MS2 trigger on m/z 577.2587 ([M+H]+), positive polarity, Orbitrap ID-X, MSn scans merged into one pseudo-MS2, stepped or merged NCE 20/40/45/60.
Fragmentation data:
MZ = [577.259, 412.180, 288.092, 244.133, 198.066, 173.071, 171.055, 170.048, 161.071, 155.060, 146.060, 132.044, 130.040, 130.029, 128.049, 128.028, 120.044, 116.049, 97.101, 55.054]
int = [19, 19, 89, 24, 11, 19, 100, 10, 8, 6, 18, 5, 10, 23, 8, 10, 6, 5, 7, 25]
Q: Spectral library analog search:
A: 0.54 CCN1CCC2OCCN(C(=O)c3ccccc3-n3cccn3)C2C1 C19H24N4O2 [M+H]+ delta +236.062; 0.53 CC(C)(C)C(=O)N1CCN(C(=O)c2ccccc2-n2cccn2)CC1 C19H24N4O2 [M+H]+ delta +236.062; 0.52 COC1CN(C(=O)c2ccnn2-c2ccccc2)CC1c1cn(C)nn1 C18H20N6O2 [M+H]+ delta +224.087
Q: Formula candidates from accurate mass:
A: C30H36N6O4S (-0.8 ppm), C35H36ClF3N2 (-0.8 ppm), C20H39F3N8O4S2 (+4.6 ppm); 245 CHNOPSFCl formulas within 5 ppm
Q: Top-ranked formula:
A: C30H36N6O4S
Q: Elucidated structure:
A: CCOC(=O)c1cccc(NC(=O)CCCCCCCSc2nnc(Cc3nn(C)c(=O)c4ccccc34)n2C)c1
Q: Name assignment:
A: IL-15-IN-1
